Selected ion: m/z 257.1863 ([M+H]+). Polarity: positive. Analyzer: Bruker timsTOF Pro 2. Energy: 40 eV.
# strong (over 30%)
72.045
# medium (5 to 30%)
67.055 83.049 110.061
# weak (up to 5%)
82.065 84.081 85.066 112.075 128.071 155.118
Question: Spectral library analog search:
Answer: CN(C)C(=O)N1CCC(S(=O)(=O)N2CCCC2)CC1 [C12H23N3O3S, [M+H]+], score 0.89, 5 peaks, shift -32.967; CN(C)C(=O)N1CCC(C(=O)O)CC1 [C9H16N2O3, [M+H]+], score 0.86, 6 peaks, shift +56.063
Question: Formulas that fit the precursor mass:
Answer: C13H24N2O3 (+1.3 ppm), C11H21FN6 (-8.4 ppm), C13H24F4 (-9.3 ppm)
Question: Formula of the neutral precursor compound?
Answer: C13H24N2O3
Question: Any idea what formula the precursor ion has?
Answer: C13H25N2O3+
Question: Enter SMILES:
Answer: CN(C)C(=O)N1CCC(OCC2CCOC2)CC1
Question: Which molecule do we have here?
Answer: N,N-dimethyl-4-[(oxolan-3-yl)methoxy]piperidine-1-carboxamide
